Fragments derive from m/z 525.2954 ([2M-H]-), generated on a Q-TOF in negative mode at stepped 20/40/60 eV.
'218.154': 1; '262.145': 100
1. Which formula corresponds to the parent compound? C15H21NO3
2. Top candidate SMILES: O=C(O)C1CC12CCN(C(=O)C1CC=CCC1)CC2
3. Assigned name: 6-(cyclohex-3-ene-1-carbonyl)-6-azaspiro[2.5]octane-1-carboxylic acid
